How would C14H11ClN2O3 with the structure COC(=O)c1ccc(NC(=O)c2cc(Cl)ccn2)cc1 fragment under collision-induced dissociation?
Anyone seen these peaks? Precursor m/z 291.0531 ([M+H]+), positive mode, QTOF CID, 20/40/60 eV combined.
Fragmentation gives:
+++ (over 30%)	111.995 / 273.043
++ (5 to 30%)	75.023 / 76.019 / 103.018 / 119.013 / 120.045 / 135.045 / 139.990 / 291.054
+ (up to 5%)	77.039 / 120.021 / 259.028
Collision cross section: 169.7
